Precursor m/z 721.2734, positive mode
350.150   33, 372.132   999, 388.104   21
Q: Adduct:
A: [2M+Na]+
Q: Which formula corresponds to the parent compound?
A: C20H19N3O3
Q: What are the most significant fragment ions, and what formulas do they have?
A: 372.132 C20H19N3NaO3+
Q: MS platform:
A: Bruker timsTOF Pro 2
Q: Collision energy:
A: stepped 20/40/60 eV
Q: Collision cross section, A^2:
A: 268.9
